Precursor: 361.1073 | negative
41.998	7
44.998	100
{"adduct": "[M+HCOO]-", "candidate_formulas": "C16H17ClN4O (0.0 ppm), C16H25ClS2 (+1.5 ppm), C14H13FN6O2 (+2.2 ppm), C12H18FN4O3P (-3.0 ppm), C9H14ClFN10 (+4.9 ppm); 29 CHNOPSFCl formulas within 5 ppm", "formula": "C16H17ClN4O", "precursor_ion": "C17H18ClN4O3-", "smiles": "O=C(NCc1ccc(Cl)cc1)NC1CN(c2ccccn2)C1", "name": "1-[(4-chlorophenyl)methyl]-3-[1-(pyridin-2-yl)azetidin-3-yl]urea", "instrument": "Orbitrap ID-X", "collision_energy": "NCE 60%"}
